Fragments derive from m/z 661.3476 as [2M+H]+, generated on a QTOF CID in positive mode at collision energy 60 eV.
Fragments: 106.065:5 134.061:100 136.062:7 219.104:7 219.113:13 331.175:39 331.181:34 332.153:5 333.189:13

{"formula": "C17H22N4O3", "precursor_ion": "C34H45N8O6+", "fragments": "331.175 C17H23N4O3+, 219.113 C12H15N2O2+, 134.061 C8H8NO+, 106.065 C7H8N+", "smiles": "CCc1cnccc1C(=O)N1CCOC(c2nnc(C(C)C)o2)C1"}
